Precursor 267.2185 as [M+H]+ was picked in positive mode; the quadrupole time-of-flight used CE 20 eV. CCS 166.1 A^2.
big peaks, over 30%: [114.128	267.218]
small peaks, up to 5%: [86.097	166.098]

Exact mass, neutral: 266.2107. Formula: C14H26N4O. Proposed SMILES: CCCN(CCC)CC(=O)Nc1c(C)nn(C)c1C.
